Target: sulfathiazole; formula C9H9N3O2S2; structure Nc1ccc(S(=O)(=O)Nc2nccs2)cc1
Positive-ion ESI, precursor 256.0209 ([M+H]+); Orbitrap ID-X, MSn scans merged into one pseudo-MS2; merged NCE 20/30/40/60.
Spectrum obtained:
strong (>30%): 156.0113 [C6H6NO2S+] 92.0493 [C6H6N+] 65.0384 108.0443 80.0493
medium (5-30%): 53.0385 256.0209 [C9H10N3O2S2+] 101.0167 [C3H5N2S+] 110.0599 58.9949
